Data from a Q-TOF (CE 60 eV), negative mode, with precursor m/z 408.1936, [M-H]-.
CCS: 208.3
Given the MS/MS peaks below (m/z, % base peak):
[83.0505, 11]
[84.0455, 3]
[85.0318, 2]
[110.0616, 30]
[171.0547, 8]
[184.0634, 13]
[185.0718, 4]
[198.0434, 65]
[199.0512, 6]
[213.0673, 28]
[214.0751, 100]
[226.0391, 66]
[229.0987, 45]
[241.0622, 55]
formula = C23H27N3O4
smiles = COc1cc(OC)cc(-c2cccc(NC(=O)C3CCCN(C(=O)C4CC4)C3)n2)c1
